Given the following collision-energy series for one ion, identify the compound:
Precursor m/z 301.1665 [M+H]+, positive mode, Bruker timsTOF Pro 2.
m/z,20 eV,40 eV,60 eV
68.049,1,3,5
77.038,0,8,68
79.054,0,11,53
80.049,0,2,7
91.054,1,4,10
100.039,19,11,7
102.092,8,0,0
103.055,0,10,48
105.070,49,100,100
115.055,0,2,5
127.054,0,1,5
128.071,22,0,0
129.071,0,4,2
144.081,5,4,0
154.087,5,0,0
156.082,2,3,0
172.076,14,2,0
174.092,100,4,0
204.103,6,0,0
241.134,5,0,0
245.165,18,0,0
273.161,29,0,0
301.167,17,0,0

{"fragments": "128.071 C6H10NO2+, 105.070 C8H9+, 103.055 C8H7+, 100.039 C4H6NO2+, 91.054 C7H7+, 79.054 C6H7+, 77.038 C6H5+", "formula": "C16H20N4O2", "smiles": "COC1CCN(C(=O)c2cn(CCc3ccccc3)nn2)C1"}
